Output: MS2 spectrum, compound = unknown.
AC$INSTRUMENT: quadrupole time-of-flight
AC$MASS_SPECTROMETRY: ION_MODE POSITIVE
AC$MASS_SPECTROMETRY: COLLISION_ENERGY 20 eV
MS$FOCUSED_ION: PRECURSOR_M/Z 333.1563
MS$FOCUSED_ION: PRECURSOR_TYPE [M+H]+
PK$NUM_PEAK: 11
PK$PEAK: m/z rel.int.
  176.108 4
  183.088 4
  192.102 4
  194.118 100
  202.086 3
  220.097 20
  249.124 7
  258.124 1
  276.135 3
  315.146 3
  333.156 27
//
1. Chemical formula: C16H20N4O4
2. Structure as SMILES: COc1cccc(C2CN(C(=O)NCc3nonc3C)CCO2)c1
